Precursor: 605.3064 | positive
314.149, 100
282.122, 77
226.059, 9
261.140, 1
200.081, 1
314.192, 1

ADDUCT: [2M+Na]+
FORMULA: C15H21N3O3
SMILES: COC(C)(C)CC(=O)Nc1ccc(N2CCCC2=O)cn1
INSTRUMENT: Bruker timsTOF Pro 2
COLLISION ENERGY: 60 eV
CCS: 244.4
